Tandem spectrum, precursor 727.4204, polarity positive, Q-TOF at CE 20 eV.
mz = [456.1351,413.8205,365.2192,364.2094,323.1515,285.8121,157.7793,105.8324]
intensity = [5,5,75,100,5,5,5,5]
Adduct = [2M+H]+
Formula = C21H25N5O
Precursor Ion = C42H51N10O2+
Rdbe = 12
